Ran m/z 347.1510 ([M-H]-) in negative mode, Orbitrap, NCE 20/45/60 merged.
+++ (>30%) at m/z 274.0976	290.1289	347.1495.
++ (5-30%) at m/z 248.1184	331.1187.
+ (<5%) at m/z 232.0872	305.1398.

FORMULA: C20H20N4O2
FRAGMENTS: 331.1187 C19H15N4O2-; 305.1398 C18H17N4O-; 290.1289 C18H16N3O-; 274.0976 C17H12N3O-; 248.1184 C16H14N3-
CLASS: Organoheterocyclic compounds > Pyridines and derivatives > Bipyridines and oligopyridines
SMILES: c1(O)ccc(-c2c(N)ncc(-c3ccc(C(=O)NC)nc3)c2CC)cc1
